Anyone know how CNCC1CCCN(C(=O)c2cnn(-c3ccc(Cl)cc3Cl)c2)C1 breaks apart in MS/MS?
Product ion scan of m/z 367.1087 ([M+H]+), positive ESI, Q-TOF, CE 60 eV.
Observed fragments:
dominant (> 30 %) at m/z 238.978 [C10H5Cl2N2O+]; 176.014; 171.972; 183.972.
intermediate (5–30 %) at m/z 204.010; 210.983 [C9H5Cl2N2+]; 211.967; 144.961 [C6H3Cl2+]; 175.006 [C9H4ClN2+]; 156.961; 147.995; 212.965.
Ion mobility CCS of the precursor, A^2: 189.1
